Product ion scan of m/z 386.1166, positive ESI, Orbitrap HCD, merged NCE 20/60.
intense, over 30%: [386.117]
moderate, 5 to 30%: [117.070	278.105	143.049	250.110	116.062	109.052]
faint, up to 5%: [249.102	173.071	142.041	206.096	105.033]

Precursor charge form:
[M+H]+
Neutral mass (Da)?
385.1096
What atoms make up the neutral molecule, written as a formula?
C19H19N3O4S
Give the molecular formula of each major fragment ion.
278.105 C17H14N2O2+; 249.102 C16H13N2O+; 143.049 C10H7O+
Which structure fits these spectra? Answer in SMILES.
CN(C)S(=O)(=O)c1ccc(C(=O)NCc2ccnc(-c3ccco3)c2)cc1
